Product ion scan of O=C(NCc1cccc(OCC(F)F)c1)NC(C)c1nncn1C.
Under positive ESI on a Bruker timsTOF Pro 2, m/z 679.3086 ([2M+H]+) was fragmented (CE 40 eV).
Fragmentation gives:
Dominant (over 30%) | 127.0989 [C5H11N4+]; 153.0784
Intermediate (5 to 30%) | 84.0560 [C3H6N3+]
